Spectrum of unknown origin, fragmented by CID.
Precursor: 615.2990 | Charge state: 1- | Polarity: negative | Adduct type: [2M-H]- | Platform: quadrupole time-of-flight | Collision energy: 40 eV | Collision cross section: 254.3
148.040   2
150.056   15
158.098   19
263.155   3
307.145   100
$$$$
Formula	C19H20N2O2
Smiles	[nH]1c(CNCc2ccc(C(=O)O)cc2)cc2c(C)cc(C)cc12
Name	4-({[(4,6-dimethyl-1H-indol-2-yl)methyl]amino}methyl)benzoic acid
